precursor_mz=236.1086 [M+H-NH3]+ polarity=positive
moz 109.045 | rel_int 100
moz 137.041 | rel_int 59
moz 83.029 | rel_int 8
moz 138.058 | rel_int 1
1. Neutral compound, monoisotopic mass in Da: 252.1274
2. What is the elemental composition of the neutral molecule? C13H17FN2O2
3. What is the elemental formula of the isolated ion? C13H15FNO2+
4. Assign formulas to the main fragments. 137.041 C8H6FO+, 109.045 C7H6F+
5. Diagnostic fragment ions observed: 109.045 = fluorobenzyl
6. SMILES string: Cc1cc(F)cc(C(=O)NC(C(N)=O)C(C)C)c1
7. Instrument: Bruker timsTOF Pro 2
8. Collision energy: 40 eV
